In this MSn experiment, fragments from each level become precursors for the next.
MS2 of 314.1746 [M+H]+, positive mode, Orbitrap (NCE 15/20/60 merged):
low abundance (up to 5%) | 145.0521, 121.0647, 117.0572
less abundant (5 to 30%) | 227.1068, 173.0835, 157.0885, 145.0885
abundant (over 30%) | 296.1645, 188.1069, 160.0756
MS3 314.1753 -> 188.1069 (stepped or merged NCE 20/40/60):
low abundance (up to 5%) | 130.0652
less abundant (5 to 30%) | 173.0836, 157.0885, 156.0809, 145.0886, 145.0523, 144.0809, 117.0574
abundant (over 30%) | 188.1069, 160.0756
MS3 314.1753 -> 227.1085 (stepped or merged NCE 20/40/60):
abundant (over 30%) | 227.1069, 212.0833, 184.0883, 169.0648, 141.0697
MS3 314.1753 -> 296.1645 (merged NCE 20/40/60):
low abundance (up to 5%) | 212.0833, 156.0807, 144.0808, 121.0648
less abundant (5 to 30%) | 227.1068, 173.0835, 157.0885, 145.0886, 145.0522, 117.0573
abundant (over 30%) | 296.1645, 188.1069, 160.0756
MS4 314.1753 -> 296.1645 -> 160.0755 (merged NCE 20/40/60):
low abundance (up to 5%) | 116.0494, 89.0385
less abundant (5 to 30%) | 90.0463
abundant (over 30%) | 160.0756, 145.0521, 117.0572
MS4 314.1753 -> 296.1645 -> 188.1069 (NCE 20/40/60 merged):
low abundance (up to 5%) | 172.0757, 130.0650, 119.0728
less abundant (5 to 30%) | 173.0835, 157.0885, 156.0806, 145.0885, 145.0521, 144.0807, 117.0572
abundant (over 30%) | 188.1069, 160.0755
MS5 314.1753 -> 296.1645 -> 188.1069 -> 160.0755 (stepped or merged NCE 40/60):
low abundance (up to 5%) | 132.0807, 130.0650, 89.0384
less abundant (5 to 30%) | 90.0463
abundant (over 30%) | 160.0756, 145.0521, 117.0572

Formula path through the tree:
C19H24NO3+ -(C7H10O2)-> C12H14NO+
C19H24NO3+ -(H2O)-> C19H22NO2+ -(C9H12O)-> C10H10NO+
C19H24NO3+ -(H2O)-> C19H22NO2+ -(C7H8O)-> C12H14NO+ -(C2H4)-> C10H10NO+
1. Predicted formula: C19H23NO3
2. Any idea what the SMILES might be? COc1ccc(C(O)(c2ccc(OC)cc2)C2CCCN2)cc1
